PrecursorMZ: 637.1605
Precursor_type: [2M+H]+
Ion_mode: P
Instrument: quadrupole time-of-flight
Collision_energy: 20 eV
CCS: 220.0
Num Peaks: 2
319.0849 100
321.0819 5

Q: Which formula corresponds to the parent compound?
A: C16H15ClN2O3
